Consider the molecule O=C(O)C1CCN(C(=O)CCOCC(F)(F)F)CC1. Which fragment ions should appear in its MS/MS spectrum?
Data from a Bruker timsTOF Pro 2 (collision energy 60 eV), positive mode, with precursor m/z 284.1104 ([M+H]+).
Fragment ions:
mid-size peaks (5-30%): 65.039 67.041 68.050 77.039 80.049 92.051 93.058 94.065 110.061 156.102 | big peaks (above 30% of base peak): 67.055 82.066 83.010 84.081 112.076 113.022
